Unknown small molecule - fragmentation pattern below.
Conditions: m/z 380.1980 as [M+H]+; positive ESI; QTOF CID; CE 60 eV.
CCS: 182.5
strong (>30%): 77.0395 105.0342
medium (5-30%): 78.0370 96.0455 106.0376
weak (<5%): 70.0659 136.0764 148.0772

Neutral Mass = 379.1896
Fragments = 105.0342 C7H5O+, 96.0455 C5H6NO+, 77.0395 C6H5+
Formula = C22H25N3O3
Rdbe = 12
Groups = amide, benzene ring, pyridine, piperidine, pyrrolidine
Smiles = O=C(c1ccccc1)N1CCC(C(=O)N2CCC(Oc3ccccn3)C2)CC1
